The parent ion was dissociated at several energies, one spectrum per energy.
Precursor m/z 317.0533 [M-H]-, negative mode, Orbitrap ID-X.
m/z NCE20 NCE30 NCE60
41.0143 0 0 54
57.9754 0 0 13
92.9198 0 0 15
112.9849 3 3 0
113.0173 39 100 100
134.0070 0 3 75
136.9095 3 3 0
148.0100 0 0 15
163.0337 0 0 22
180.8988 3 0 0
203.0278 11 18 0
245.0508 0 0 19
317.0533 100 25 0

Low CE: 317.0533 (C14H13N4OS2-) most intense. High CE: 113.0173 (C4H5N2S-) most intense.
{"fragments": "203.0278 C10H7N2OS-; 163.0337 C8H7N2S-; 148.0100 C7H4N2S-; 134.0070 C7H4NS-; 113.0173 C4H5N2S-", "formula": "C14H14N4OS2", "smiles": "Cc1csc(NC(=O)CN(C)c2nc3ccccc3s2)n1"}
